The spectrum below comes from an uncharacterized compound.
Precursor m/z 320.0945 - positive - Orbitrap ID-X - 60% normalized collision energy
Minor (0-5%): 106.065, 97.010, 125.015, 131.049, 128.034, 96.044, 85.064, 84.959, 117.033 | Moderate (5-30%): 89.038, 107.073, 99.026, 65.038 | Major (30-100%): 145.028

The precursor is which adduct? [M+H]+. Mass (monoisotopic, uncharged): 319.0878. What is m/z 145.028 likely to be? C9H5O2+. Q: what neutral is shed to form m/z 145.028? C7H13NO2S. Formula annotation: C16H17NO4S. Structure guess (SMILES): COC(=O)CSC1CCN(C(=O)c2cc3ccccc3o2)C1.
